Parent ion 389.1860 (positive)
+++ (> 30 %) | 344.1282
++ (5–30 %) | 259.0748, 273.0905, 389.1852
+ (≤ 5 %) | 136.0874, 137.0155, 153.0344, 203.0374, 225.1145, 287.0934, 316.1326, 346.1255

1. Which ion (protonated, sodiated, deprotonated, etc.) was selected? [M+H]+
2. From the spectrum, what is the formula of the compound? C19H25ClN6O
3. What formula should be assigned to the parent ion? C19H26ClN6O+
4. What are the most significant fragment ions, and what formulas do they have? 344.1282 C17H19ClN5O+, 273.0905 C14H14ClN4+, 259.0748 C13H12ClN4+
5. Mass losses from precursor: C2H7N (dimethylamine or ethylamine) to 344.1282
6. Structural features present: lactam, tertiary amine, benzene ring, piperazine, pyrimidine, aryl chloride
7. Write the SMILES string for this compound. c1(N2CCN(C)C(=O)C2)cc(NCC(c2ccc(Cl)cc2)N(C)C)ncn1
8. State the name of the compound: 4-(6-{[2-(4-chlorophenyl)-2-(dimethylamino)ethyl]amino}pyrimidin-4-yl)-1-methylpiperazin-2-one
9. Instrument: Bruker timsTOF Pro 2
10. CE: 20/40/60 eV combined
11. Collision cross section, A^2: 202.5
